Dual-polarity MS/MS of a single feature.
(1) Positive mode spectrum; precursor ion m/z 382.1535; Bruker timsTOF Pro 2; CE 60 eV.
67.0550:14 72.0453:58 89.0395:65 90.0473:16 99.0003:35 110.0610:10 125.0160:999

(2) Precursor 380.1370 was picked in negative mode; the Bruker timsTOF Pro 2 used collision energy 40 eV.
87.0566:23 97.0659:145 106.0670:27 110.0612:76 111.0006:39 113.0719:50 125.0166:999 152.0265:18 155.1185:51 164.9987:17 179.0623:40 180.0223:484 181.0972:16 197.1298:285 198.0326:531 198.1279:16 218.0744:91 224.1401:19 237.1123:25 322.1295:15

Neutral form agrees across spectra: 381.1462 from 382.1535 as [M+H]+, 381.1443 from 380.1370 as [M-H]-.
formula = C18H24ClN3O4
fragments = from the [M+H]+ precursor, 125.0160 C7H6Cl+, 89.0395 C7H5+, 72.0453 C3H6NO+
smiles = CN(C)C(=O)N1CCC(C(=O)N(CC(=O)O)Cc2ccc(Cl)cc2)CC1
